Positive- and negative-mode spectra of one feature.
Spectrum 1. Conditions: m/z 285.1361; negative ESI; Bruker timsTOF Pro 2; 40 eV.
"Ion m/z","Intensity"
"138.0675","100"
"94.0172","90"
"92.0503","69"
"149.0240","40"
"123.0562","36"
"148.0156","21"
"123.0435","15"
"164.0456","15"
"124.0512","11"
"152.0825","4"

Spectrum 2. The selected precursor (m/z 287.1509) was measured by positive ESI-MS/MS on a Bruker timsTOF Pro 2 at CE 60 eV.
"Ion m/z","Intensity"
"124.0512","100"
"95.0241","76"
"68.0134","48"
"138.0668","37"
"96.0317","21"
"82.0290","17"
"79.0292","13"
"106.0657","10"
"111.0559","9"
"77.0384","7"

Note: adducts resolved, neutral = 286.1434 from 285.1361 as [M-H]-; 286.1436 from 287.1509 as [M+H]+.
Formula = C15H18N4O2
Fragments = from the [M-H]- precursor, 164.0456 C7H6N3O2-; 138.0675 C6H8N3O-; 123.0562 C6H7N2O-; 94.0172 C4H2N2O-; 92.0503 C6H6N-
Name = 2-[(6-ethoxypyrimidin-4-yl)(methyl)amino]-N-phenylacetamide
Smiles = CCOc1cc(N(C)CC(=O)Nc2ccccc2)ncn1
